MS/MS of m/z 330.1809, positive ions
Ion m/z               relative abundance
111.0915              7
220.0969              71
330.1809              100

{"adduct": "[M+H]+", "formula": "C18H23N3O3", "precursor_ion": "C18H24N3O3+", "fragments": "220.0969 C12H14NO3+, 111.0915 C6H11N2+", "smiles": "CCn1cc(C2C(C(=O)OC)=C(C)NC3=C2C(=O)CCC3)c(C)n1", "instrument": "Orbitrap ID-X", "collision_energy": "NCE 20%"}
